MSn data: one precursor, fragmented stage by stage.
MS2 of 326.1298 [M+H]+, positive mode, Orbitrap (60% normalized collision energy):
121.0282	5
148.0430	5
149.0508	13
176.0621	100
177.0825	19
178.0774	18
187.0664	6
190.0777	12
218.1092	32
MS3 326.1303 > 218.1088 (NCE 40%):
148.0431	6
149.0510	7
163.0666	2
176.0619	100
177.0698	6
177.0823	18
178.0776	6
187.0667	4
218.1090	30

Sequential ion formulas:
C18H17FN3O2+ -(C6H4O2)-> C12H13FN3+
formula: C18H16FN3O2
smiles: CN(CC1COc2ccccc2O1)c1ncnc2ccc(F)cc12
